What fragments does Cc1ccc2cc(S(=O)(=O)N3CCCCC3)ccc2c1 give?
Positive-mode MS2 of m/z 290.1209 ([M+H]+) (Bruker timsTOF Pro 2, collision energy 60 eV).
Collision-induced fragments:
[84.0810,15 C5H10N+; 91.0545,4; 115.0547,100; 139.0548,3 C11H7+; 140.0608,2 C11H8+; 141.0705,40 C11H9+]
CCS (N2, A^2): 165.8
